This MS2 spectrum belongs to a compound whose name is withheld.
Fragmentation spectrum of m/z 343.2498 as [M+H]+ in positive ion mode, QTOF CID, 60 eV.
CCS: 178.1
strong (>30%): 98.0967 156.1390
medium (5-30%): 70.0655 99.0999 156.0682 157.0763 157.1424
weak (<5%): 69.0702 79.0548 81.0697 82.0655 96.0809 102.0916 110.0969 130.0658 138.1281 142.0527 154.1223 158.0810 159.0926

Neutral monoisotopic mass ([M+H]+): 343.2498 - 1.0073 = 342.2425 Da
14 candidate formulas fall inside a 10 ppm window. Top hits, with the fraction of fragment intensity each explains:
C20H30N4O +1.6 ppm, 93%
C17H31FN4O2 -1.7 ppm, 82%
C18H35N2O2P -3.2 ppm, 81%
C19H35ClN2O -3.7 ppm, 81%
best_formula=C20H30N4O ppm_error=+1.6 rdbe=8
Interpreting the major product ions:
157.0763 C10H9N2+, loss of C10H22N2O
156.1390 C9H18NO+, loss of C11H13N3
156.0682 C10H8N2+, loss of C10H23N2O
98.0967 C6H12N+, loss of C14H19N3O
70.0655 C4H8N+, loss of C16H23N3O
Conclusion: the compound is Cc1nc2ccccc2nc1CN(C)CC1CCN(CC(C)O)CC1, formula C20H30N4O.
